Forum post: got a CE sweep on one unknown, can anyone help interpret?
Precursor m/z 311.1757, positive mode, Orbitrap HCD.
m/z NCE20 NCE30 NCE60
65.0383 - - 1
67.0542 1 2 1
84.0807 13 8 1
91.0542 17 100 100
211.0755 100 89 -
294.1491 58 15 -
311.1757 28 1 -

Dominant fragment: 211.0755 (C14H11O2+) at low energy, 91.0542 (C7H7+) at high energy.
Ion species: [M+H]+
Which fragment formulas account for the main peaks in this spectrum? 294.1491 C19H20NO2+, 211.0755 C14H11O2+, 91.0542 C7H7+, 84.0807 C5H10N+
Chemical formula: C19H22N2O2
Identify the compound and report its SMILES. NC1(CNC(=O)c2ccc(OCc3ccccc3)cc2)CCC1
